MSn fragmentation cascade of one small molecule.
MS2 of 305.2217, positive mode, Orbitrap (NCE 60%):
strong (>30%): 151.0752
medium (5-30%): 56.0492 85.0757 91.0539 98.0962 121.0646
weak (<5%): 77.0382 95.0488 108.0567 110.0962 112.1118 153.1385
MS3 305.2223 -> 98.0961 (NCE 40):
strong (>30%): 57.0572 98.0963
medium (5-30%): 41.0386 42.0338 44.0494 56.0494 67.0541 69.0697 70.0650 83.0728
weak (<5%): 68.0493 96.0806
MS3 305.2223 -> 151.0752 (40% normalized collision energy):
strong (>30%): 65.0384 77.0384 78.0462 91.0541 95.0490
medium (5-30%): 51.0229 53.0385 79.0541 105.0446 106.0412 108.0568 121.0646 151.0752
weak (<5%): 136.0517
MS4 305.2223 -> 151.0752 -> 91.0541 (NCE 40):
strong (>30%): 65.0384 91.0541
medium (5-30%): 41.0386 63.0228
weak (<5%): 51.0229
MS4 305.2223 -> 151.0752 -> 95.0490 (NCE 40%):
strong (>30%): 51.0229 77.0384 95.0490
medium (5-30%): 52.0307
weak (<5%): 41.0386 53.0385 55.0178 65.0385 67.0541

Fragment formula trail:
C18H29N2O2+ -(C12H17NO2)-> C6H12N+
C18H29N2O2+ -(C9H18N2)-> C9H11O2+ -(C2H4O2)-> C7H7+
C18H29N2O2+ -(C9H18N2)-> C9H11O2+ -(C3H4O)-> C6H7O+
1. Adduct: [M+H]+
2. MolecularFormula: C18H28N2O2
3. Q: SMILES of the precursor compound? COc1cc(CN2CCN(C3CCCC3)CC2)cc(OC)c1
